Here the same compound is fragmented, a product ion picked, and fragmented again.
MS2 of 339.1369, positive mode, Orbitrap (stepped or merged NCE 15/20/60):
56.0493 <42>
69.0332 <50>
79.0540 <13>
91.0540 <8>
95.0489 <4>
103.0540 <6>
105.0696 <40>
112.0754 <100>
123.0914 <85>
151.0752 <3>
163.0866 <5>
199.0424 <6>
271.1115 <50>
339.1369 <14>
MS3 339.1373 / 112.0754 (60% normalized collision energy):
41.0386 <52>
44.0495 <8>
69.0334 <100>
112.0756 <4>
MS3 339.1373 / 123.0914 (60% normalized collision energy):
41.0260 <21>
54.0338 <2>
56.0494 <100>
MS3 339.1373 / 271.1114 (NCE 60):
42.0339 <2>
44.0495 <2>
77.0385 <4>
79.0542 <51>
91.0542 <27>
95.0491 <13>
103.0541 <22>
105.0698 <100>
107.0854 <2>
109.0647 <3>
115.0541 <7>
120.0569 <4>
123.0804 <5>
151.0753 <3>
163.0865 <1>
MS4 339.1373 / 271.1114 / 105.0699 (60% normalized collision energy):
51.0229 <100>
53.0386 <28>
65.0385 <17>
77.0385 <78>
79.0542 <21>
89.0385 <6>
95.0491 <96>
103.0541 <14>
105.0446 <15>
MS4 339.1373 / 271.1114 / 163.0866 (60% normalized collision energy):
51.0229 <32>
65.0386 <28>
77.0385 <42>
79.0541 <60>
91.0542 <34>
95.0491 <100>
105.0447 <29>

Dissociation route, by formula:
C16H23N2O4S+, minus C10H13NO3S gives C6H10NO+
C16H23N2O4S+, minus C9H12O4S gives C7H11N2+
C16H23N2O4S+, minus C4H4O gives C12H19N2O3S+, minus C4H10N2O3S gives C8H9+
- What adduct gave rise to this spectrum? [M+H]+
- Which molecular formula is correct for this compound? C16H22N2O4S
- Structure, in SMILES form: COc1c(C)cc(S(=O)(=O)N2CCN(C(=O)C3CC3)C2)cc1C
